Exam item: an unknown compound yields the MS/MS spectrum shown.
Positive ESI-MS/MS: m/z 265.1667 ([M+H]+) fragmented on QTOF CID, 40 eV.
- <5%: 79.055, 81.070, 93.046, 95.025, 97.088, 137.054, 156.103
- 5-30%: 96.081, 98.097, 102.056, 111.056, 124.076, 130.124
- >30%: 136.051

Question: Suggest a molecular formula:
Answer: C13H20N4O2
Question: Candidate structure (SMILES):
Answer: COCC1CCCN(C(=O)Nc2ccnc(C)n2)C1
